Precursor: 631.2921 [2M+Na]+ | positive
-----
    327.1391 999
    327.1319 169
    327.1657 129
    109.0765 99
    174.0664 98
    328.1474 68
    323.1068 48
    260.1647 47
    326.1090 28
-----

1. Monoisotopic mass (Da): 304.1511
2. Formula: C13H19F3N4O
3. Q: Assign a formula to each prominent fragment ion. 174.0664 C9H8N3O+, 109.0765 C6H9N2+
4. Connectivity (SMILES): CC(NC(=O)N1CCC(C(F)(F)F)CC1)c1cnn(C)c1
5. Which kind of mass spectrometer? Bruker timsTOF Pro 2
6. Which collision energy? 60 eV
7. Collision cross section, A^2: 239.2
